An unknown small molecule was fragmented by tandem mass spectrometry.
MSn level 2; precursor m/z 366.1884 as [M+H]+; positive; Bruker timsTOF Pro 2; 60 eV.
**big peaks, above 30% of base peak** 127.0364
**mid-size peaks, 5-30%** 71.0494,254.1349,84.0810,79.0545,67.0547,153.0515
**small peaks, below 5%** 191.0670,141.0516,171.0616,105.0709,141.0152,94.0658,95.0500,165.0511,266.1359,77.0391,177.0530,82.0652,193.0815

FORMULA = C20H25F2NO3
GROUPS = carboxylic acid; alcohol; tertiary amine; benzene ring; piperidine; pyrrolidine; aryl fluoride
SMILES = O=C(O)CC1(CN2C3CCC2CC(O)(Cc2ccc(F)cc2F)C3)CC1
